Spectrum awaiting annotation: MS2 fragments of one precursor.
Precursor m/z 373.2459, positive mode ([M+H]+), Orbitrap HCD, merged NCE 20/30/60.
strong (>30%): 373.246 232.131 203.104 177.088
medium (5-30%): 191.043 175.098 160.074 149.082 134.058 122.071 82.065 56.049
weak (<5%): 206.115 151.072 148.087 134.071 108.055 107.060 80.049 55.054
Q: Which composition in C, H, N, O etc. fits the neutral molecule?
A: C18H28N8O
Q: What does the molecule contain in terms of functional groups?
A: amide, tertiary amine, aniline nitrogen, piperazine, pyrimidine
Q: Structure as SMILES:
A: CC1CCC(NC(=O)CN2CCN(c3ncnc4c3nnn4C)CC2)CC1
